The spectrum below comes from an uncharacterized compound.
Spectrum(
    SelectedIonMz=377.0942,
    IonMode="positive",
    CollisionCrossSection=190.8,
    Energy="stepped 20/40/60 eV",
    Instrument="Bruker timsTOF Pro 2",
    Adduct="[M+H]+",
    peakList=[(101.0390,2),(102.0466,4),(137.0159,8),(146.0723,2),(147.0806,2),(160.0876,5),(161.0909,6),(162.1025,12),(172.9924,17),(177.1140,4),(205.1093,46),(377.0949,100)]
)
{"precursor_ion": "C18H19Cl2N4O+", "formula": "C18H18Cl2N4O", "smiles": "Cc1cc(C(=O)NC(C)c2ccc(Cl)cc2Cl)c2c(C)nn(C)c2n1", "name": "N-[1-(2,4-dichlorophenyl)ethyl]-1,3,6-trimethyl-1H-pyrazolo[3,4-b]pyridine-4-carboxamide"}
